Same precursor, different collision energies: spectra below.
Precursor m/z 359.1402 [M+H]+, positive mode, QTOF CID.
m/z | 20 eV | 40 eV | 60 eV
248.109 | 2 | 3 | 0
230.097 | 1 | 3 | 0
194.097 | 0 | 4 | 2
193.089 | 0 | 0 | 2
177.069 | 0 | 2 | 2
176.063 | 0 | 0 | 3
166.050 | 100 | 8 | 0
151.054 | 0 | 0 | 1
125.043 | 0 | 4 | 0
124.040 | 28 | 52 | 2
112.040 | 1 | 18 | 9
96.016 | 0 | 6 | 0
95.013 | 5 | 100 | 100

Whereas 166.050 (C8H8NO3+) is the most intense fragment under gentle conditions, 95.013 (C5H3O2+) prevails under harsh ones.
Fragments: 166.050 C8H8NO3+, 124.040 C6H6NO2+, 112.040 C5H6NO2+, 95.013 C5H3O2+
Formula: C22H18N2O3
Smiles: O=C(CCNC(=O)c1ccco1)Nc1cccc(C#Cc2ccccc2)c1
